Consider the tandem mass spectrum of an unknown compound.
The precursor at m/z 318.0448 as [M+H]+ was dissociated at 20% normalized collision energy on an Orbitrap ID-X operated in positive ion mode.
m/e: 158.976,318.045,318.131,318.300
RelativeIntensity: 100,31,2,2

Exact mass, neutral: 317.0374
Best-matching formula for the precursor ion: C17H14Cl2NO+
Assign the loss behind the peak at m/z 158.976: C10H9NO
Identify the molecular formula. C17H13Cl2NO
Give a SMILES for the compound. Cc1cc(=O)n(Cc2ccc(Cl)cc2Cl)c2ccccc12
